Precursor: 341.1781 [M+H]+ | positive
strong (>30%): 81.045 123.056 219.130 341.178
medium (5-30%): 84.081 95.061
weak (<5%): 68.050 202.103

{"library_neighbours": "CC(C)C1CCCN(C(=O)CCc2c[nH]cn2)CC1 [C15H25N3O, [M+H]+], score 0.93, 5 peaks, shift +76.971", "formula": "C19H21FN4O", "fragments": "219.130 C13H16FN2+; 123.056 C6H7N2O+; 95.061 C5H7N2+; 84.081 C5H10N+; 81.045 C4H5N2+", "groups": "amide, benzene ring, indole, piperidine, imidazole, aryl fluoride", "smiles": "O=C(CCc1c[nH]cn1)N1CCC(c2c[nH]c3cc(F)ccc23)CC1", "instrument": "Bruker timsTOF Pro 2", "collision_energy": "20/40/60 eV combined", "ccs": "191.4"}
